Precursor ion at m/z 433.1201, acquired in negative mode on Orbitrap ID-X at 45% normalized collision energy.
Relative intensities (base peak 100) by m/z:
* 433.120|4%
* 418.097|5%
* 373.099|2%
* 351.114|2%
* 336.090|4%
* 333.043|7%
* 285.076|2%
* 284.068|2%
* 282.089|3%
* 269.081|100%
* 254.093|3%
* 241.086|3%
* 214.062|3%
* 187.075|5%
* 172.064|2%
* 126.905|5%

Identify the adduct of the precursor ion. [M-H]-. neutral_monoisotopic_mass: 434.1260. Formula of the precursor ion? C19H21N4O6S-. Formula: C19H22N4O6S. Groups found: lactam; methoxy; sulfonamide; benzene ring; morpholine; pyrazole. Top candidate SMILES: COc1ccc(-c2c(C)nn3c2NC(=O)CCC3=O)cc1S(=O)(=O)N1CCOCC1. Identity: 3-[4-METHOXY-3-(MORPHOLINE-4-SULFONYL)PHENYL]-2-METHYL-4H,5H,6H,7H,8H-PYRAZOLO[1,5-A][1,3]DIAZEPINE-5,8-DIONE.
